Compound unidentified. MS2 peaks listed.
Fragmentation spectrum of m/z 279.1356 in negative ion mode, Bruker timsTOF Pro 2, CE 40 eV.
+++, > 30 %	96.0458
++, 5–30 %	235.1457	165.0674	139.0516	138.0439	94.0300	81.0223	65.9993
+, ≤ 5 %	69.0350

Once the [M-H]- adduct is accounted for, M = 279.1356 + 1.0073 = 280.1429 Da.
Entry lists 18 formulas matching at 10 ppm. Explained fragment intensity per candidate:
C14H20N2O4 +2.0 ppm, 96%
C9H21ClN6O2 +5.1 ppm, 74%
C8H21N6O3P +5.7 ppm, 82%
C12H17FN6O -6.8 ppm, 74%
best_formula=C14H20N2O4 ppm_error=+2.0 rdbe=6
Which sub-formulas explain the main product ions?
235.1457 C13H19N2O2-, loss of carbon dioxide (CO2)
165.0674 C8H9N2O2-, loss of C6H10O2
139.0516 C6H7N2O2-, loss of C8H12O2
138.0439 C6H6N2O2-, loss of C8H13O2
96.0458 C5H6NO-, loss of C9H13NO3
94.0300 C5H4NO-, loss of C9H15NO3
81.0223 C4H3NO-, loss of C10H16NO3
69.0350 C4H5O-, loss of C10H14N2O3
Bond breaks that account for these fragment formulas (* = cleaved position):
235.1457 *C1CCC(C)N(C(=O)c2c(C)noc2C)C1C
139.0516 *N(*)C(=O)c1c(C)noc1C
138.0439 *N(*)C(=O)c1c(C)noc1C
96.0458 *c1c(C)noc1C
Identification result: rac-(2R,3R,6S)-1-(3,5-dimethyl-1,2-oxazole-4-carbonyl)-2,6-dimethylpiperidine-3-carboxylic acid (C14H20N2O4) with SMILES Cc1noc(C)c1C(=O)N1C(C)CCC(C(=O)O)C1C.
